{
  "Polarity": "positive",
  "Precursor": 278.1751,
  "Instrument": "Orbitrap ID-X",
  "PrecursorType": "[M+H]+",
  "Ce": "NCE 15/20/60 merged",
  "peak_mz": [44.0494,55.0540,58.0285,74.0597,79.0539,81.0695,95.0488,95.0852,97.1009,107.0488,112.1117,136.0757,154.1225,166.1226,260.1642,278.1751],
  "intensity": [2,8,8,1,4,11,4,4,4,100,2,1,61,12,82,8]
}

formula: C16H23NO3
smiles: CN(Cc1ccc(O)cc1)C(=O)CC1(O)CCCCC1
